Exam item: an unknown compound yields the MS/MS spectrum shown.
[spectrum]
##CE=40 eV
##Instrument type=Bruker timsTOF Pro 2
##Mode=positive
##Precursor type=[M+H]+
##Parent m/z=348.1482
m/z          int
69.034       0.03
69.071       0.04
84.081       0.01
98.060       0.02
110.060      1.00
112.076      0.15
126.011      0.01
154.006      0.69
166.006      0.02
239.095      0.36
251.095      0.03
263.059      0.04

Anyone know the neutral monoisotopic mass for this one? 347.1401. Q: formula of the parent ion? C18H23ClN3O2+. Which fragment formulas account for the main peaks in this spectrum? 239.095 C12H16ClN2O+, 154.006 C7H5ClNO+, 112.076 C6H10NO+, 110.060 C6H8NO+, 69.071 C5H9+. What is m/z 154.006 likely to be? C7H5ClNO+. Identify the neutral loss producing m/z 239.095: C6H7NO. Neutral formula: C18H22ClN3O2. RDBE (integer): 9. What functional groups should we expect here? amide, aniline nitrogen, benzene ring, piperidine, aryl chloride. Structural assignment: Cc1nc(CNc2ccc(C(=O)N3CCCCC3)c(Cl)c2)oc1C.
